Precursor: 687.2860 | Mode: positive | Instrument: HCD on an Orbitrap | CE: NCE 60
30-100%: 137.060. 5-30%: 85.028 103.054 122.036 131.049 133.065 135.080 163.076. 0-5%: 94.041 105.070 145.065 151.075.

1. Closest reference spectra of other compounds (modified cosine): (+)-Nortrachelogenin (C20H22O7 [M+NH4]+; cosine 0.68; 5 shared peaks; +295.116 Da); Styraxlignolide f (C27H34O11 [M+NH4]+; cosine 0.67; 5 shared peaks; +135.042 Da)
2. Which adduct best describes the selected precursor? [M+H]+
3. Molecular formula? C32H46O16
4. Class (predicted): Lignan glycosides
5. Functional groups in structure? phenol, alcohol, methoxy, glycoside, benzene ring
6. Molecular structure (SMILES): COc1cc(CC(COC2OC(CO)C(O)C(O)C2O)C(COC2OC(CO)C(O)C(O)C2O)Cc2ccc(O)c(OC)c2)ccc1O
7. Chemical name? Secoisolariciresinol diglucoside
